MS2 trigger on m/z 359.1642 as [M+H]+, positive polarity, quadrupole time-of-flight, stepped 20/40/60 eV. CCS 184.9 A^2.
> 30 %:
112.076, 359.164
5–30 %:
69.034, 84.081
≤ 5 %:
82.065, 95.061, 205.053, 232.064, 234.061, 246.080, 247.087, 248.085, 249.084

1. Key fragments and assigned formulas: 232.064 C12H11ClN3+, 112.076 C6H10NO+, 84.081 C5H10N+, 69.034 C4H5O+
2. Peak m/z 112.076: C6H10NO+
3. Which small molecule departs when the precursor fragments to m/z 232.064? C7H13NO
4. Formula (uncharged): C19H23ClN4O
5. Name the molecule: 1-[2-({[2-(4-chlorophenyl)-6-methylpyrimidin-4-yl]methyl}(methyl)amino)ethyl]pyrrolidin-2-one
6. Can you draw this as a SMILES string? Cc1cc(CN(C)CCN2CCCC2=O)nc(-c2ccc(Cl)cc2)n1
